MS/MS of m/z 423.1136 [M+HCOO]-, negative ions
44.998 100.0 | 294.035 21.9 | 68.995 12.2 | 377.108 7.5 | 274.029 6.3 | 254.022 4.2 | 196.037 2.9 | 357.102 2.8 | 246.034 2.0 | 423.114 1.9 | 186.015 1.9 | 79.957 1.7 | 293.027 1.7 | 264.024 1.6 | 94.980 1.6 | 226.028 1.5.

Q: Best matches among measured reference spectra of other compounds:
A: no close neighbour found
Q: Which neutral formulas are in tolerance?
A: C11H27ClN4O4S2 (-2.2 ppm), C17H16F6N2O (-3.4 ppm), C16H24Cl2F4O (+3.6 ppm); 68 CHNOPSFCl formulas within 5 ppm
Q: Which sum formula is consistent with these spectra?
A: C17H16F6N2O
Q: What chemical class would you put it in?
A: 4-quinolinemethanols
Q: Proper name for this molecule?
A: mefloquine
Q: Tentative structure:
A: OC(c1cc(C(F)(F)F)nc2c(C(F)(F)F)cccc12)C1CCCCN1
Q: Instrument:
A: Orbitrap ID-X, MSn scans merged into one pseudo-MS2
Q: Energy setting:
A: merged NCE 15/20/40/60
